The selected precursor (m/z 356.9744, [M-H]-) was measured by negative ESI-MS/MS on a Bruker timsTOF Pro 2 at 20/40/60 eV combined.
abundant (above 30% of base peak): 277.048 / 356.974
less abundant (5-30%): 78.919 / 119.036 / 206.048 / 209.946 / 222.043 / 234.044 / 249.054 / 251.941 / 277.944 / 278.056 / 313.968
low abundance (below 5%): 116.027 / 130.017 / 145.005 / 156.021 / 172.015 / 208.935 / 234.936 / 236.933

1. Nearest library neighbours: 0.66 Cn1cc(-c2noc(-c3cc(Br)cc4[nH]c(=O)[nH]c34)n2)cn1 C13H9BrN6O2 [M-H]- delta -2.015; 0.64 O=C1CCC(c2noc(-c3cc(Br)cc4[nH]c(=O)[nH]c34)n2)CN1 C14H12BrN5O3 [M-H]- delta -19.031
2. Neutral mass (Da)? 357.9814
3. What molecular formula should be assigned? C13H7BrN6O2
4. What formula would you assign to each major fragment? 277.944 C9H3BrN4O2-, 277.048 C13H5N6O2-, 249.054 C12H5N6O-, 119.036 C5H3N4-, 78.919 Br-
5. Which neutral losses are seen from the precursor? BrH (hydrogen bromide) to 277.048
6. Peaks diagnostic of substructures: 78.919 = bromide
7. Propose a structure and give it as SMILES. Brc1cc(-c2nc(-c3cnccn3)no2)c2[nH]c(=O)[nH]c2c1
